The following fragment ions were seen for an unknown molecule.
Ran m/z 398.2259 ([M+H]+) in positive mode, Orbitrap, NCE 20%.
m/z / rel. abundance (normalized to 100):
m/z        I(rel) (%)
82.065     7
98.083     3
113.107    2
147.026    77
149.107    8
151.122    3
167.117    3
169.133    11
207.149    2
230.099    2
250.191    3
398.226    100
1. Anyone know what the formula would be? C23H31N3OS
2. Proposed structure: C1CN(CC#CCOC2CCN(Cc3csc4ccccc34)CC2)CCN1C
